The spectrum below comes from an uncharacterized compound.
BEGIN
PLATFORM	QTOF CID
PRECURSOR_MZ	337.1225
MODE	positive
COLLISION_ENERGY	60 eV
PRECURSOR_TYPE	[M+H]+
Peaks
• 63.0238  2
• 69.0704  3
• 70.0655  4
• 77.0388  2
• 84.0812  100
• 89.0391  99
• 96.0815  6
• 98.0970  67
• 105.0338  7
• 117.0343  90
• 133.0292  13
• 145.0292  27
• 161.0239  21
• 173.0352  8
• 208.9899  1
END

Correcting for [M+H]+, the parent compound comes out at 337.1225 - 1.0073 = 336.1152 Da.
Elemental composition C16H20N2O4S (+2.5 ppm, RDBE 8), picked from 79 formulas within 10 ppm.
Assign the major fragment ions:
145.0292 C9H5O2+, loss of C7H16N2O2S
117.0343 C8H5O+, loss of C8H16N2O3S
98.0970 C6H12N+, loss of C10H9NO4S
96.0815 C6H10N+, loss of C10H11NO4S
84.0812 C5H10N+, loss of C11H11NO4S
70.0655 C4H8N+, loss of C12H13NO4S; pyrrolinium (proline/pyrrolidine immonium)
Each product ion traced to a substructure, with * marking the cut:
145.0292 *c1ccc2oc(=O)ccc2c1
98.0970 *CCN1CCCC1
96.0815 *CCN1CCCC1
84.0812 *CN1CCCC1
With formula C16H20N2O4S, the structure that explains the spectrum is CN(CCN1CCCC1)S(=O)(=O)c1ccc2oc(=O)ccc2c1.
